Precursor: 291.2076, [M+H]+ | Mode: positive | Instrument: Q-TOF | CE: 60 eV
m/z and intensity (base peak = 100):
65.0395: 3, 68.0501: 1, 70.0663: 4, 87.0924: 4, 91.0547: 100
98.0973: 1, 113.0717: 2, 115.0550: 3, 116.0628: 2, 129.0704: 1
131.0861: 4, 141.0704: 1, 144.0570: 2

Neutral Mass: 290.1994
Precursor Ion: C17H27N2O2+
Fragments: 131.0861 C10H11+; 91.0547 C7H7+; 87.0924 C4H11N2+; 70.0663 C4H8N+
Diagnostic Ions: 91.0547 = benzyl/tropylium, 70.0663 = pyrrolinium (proline/pyrrolidine immonium)
Formula: C17H26N2O2
Rdbe: 6
Groups: amide, alcohol, tertiary amine, benzene ring, pyrrolidine
Smiles: c1cccc(CCC(C)(O)C(=O)N2CCC(N(C)C)C2)c1
Name: 1-[3-(dimethylamino)pyrrolidin-1-yl]-2-hydroxy-2-methyl-4-phenylbutan-1-one
